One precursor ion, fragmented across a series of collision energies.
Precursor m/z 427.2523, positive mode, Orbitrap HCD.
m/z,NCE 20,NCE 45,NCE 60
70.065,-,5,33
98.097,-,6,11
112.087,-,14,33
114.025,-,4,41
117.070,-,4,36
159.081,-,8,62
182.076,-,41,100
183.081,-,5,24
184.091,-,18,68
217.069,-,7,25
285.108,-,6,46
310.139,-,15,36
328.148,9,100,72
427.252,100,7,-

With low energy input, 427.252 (C24H35N4OS+) is the prominent product ion; with high energy input, 182.076 (C8H12N3S+) is.
Question: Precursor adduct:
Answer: [M+H]+
Question: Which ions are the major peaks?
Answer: 328.148 C18H22N3OS+; 310.139 C18H20N3S+; 285.108 C16H17N2OS+; 184.091 C8H14N3S+; 183.081 C13H11O+; 182.076 C8H12N3S+; 159.081 C11H11O+; 117.070 C9H9+
Question: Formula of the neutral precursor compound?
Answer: C24H34N4OS
Question: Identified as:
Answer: 1-(4-{4-[(4-METHYLPIPERIDIN-1-YL)METHYL]-1,3-THIAZOL-2-YL}PIPERAZIN-1-YL)-4-PHENYLBUTAN-1-ONE
Question: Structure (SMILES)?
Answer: C1CN(C(=O)CCCc2ccccc2)CCN1c1nc(CN2CCC(C)CC2)cs1
